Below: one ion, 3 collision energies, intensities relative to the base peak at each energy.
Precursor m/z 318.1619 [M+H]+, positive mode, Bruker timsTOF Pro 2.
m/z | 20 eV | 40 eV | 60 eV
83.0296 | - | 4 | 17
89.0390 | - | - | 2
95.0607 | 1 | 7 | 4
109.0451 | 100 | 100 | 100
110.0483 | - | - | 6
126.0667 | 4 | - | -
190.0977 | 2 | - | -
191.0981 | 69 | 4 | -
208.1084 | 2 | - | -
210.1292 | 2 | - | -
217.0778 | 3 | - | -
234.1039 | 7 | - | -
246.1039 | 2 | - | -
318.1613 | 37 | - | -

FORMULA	C17H20FN3O2
SMILES	Cc1nc(C(=O)N(Cc2ccc(F)cc2)C2CCOCC2)c[nH]1
NAME	N-[(4-fluorophenyl)methyl]-2-methyl-N-(oxan-4-yl)-1H-imidazole-4-carboxamide
